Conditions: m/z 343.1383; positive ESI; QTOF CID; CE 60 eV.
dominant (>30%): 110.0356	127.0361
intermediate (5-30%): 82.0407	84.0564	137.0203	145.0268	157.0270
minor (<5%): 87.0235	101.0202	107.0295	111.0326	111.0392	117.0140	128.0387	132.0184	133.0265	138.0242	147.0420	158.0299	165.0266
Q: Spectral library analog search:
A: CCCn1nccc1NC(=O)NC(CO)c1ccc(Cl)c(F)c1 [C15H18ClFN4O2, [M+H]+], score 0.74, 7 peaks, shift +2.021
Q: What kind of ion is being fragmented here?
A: [M+H]+
Q: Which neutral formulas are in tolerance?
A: C15H17F3N4O2 (+1.9 ppm), C17H26O3S2 (-3.8 ppm), C12H18N6O6 (+6.6 ppm), C15H23ClN4OS (+8.5 ppm); 69 CHNOPSFCl formulas within 10 ppm
Q: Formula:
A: C15H17F3N4O2
Q: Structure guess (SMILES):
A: CC(C)n1nccc1NC(=O)NC(CO)c1cc(F)c(F)c(F)c1
Q: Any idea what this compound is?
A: 1-[2-hydroxy-1-(3,4,5-trifluorophenyl)ethyl]-3-[1-(propan-2-yl)-1H-pyrazol-5-yl]urea
